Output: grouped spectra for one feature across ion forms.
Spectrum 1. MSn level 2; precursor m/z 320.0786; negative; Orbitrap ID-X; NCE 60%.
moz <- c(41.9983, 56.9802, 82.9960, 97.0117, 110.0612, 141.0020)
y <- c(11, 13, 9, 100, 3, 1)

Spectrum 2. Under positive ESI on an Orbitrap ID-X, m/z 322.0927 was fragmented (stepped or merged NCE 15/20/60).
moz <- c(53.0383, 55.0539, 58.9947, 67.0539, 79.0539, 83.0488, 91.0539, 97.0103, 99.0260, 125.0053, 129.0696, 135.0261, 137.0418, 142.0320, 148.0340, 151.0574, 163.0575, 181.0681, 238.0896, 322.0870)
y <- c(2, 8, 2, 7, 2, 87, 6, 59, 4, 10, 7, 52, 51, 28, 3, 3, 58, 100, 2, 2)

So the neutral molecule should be 321.0859 from 320.0786 as [M-H]-; 321.0854 from 322.0927 as [M+H]+.
formula	C16H19NO2S2
fragments	from the [M-H]- precursor, 97.0117 C5H5S-; 82.9960 C4H3S-; 41.9983 CNO-
smiles	Cc1csc(C(=O)NC(c2cccs2)C2CCOCC2)c1
